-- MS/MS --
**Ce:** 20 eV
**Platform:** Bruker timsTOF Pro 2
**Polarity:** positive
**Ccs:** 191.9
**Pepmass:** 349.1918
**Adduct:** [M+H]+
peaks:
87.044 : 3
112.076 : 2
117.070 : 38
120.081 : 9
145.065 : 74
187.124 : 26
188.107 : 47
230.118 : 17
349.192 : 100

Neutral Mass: 348.1838
Precursor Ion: C22H25N2O2+
Fragments: 230.118 C14H16NO2+, 188.107 C12H14NO+, 187.124 C12H15N2+, 145.065 C10H9O+, 117.070 C9H9+
Formula: C22H24N2O2
Smiles: O=C(CCCNC(=O)C1(c2ccccc2)CC1)N1Cc2ccccc2C1
